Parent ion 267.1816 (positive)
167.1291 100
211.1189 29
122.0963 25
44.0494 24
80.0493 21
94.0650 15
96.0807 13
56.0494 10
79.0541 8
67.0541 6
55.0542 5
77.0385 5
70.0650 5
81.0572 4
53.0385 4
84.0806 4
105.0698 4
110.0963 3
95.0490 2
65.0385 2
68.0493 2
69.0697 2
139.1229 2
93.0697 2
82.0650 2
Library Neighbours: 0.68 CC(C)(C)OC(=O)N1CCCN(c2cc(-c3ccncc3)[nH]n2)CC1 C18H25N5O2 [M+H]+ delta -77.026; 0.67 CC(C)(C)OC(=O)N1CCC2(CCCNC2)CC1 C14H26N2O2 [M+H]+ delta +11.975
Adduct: [M+H]+
Candidate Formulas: C13H22N4O2 (+0.2 ppm), C8H23ClN8 (+3.4 ppm), C10H23FN4O3 (-4.1 ppm)
Formula: C13H22N4O2
Neutral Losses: C4H8 (butene) to 211.1189; C5H8O2 (a Boc group, as isobutene + CO2) to 167.1291
Groups: carbamate
Smiles: CC(C)(C)OC(=O)N1CCCCC(c2cn[nH]n2)C1
Instrument: Orbitrap ID-X, MSn scans merged into one pseudo-MS2
Collision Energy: stepped or merged NCE 15/20/40/60
